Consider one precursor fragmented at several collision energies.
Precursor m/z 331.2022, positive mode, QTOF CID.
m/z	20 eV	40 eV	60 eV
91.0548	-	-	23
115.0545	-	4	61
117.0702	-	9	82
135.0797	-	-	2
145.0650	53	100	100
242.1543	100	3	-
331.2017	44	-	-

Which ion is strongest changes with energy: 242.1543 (C16H20NO+) at the low end, 145.0650 (C10H9O+) at the high end.
1. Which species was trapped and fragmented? [M+H]+
2. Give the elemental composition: C19H26N2O3
3. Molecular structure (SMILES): CN(CC(=O)O)C1CCCN(C(=O)c2ccc3c(c2)CCC3)CC1
